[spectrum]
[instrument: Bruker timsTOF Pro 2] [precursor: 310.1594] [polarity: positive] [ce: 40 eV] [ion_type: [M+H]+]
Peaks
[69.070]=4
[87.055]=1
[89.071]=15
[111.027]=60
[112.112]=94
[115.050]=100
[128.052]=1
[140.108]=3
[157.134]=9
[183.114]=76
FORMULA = C15H23N3O2S
SMILES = CN(CC(=O)NC(=O)NCCc1cccs1)C1CCCC1
